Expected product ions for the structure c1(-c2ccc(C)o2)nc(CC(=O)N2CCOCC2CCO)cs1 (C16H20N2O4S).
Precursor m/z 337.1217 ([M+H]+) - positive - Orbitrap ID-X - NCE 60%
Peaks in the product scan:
44.0493 4;
44.9792 8;
58.0649 10;
70.9947 51;
71.0488 7;
86.0597 17;
104.0703 3;
108.0440 10;
114.0910 6;
132.1016 7;
136.0213 2;
150.0370 4;
178.0321 100;
206.0271 7
